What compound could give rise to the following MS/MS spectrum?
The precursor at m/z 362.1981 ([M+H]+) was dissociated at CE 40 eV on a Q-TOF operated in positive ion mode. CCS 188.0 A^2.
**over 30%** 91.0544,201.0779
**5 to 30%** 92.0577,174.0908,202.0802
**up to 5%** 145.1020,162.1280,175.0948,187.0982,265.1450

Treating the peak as [M+H]+ leaves a neutral of 362.1981 - 1.0073 = 361.1908 Da.
Mass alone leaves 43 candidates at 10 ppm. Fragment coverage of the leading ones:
C21H23N5O +1.6 ppm, 99%
C18H24FN5O2 -1.6 ppm, 98%
C19H28N3O2P -3.0 ppm, 99%
Fragment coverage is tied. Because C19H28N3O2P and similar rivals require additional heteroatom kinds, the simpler C21H23N5O is chosen (+1.6 ppm; RDBE 13).
Peak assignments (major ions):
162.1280 C11H16N+, loss of C10H8N4O
91.0544 C7H7+, loss of C14H17N5O; benzyl/tropylium
Substructures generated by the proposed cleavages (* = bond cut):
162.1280 *N(Cc1ccccc1)CC(*)(C)C
91.0544 *Cc1ccccc1
Record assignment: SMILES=Cc1nc2c3ccccc3nc(N(Cc3ccccc3)CC(C)(C)O)n2n1; formula=C21H23N5O
